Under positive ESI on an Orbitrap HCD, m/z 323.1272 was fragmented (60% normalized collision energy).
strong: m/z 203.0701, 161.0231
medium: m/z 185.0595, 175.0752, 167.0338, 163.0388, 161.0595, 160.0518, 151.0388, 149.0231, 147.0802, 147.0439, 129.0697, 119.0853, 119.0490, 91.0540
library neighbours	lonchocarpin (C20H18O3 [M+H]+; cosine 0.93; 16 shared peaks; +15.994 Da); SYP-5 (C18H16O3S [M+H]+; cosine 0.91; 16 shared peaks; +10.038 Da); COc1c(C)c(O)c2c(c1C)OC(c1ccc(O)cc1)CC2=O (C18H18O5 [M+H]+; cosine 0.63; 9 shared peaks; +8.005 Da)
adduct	[M+H]+
neutral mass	322.1205
formula	C20H18O4
class	Linear 1,3-diarylpropanoids
name	Isobavachromene
smiles	CC1(C)C=Cc2c(ccc(C(=O)C=Cc3ccc(O)cc3)c2O)O1
reported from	Dorstenia poinsettifolia, Dorstenia barteri, Dorstenia mannii and 8 more
